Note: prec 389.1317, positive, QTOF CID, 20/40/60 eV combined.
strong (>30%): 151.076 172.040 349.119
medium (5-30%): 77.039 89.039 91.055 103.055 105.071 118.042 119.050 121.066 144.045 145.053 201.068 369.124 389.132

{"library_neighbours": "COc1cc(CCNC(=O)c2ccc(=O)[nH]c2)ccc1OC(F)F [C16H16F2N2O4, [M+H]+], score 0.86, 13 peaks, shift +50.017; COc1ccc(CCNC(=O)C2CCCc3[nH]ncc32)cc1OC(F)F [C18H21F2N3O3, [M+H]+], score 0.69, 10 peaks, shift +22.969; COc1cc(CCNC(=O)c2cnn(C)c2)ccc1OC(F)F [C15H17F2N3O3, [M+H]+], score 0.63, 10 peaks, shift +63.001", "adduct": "[M+H]+", "formula": "C20H18F2N2O4", "fragments": "369.124 C20H18FN2O4+; 349.119 C20H17N2O4+", "smiles": "COc1ccc(CCNC(=O)c2c[nH]c(=O)c3ccccc23)cc1OC(F)F"}
